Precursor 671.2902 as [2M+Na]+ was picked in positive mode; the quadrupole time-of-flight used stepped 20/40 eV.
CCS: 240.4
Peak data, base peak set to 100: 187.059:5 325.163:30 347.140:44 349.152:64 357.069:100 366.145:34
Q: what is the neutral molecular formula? C16H24N2O3S.
